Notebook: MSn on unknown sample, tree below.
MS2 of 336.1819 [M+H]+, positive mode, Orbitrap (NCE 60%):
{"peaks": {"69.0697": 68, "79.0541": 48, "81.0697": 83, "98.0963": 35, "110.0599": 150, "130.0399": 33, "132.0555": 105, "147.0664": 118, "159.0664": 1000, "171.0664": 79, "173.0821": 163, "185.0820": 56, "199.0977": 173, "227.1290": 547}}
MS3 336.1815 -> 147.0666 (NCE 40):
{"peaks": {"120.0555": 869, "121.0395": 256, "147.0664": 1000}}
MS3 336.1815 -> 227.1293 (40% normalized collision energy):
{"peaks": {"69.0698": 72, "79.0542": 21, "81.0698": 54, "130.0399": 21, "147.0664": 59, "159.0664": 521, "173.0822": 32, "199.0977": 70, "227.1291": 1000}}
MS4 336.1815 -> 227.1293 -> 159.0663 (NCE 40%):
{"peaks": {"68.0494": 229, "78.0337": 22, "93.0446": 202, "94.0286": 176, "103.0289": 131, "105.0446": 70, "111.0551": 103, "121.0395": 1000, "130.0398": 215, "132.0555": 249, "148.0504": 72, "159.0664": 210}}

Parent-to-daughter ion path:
C19H22N5O+ -(C12H15NO)-> C7H7N4+
C19H22N5O+ -(C6H7NO)-> C13H15N4+ -(C5H8)-> C8H7N4+
formula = C19H21N5O
smiles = Cc1cc(OCC2CCN(c3ncnc4ncccc34)CC2)ccn1
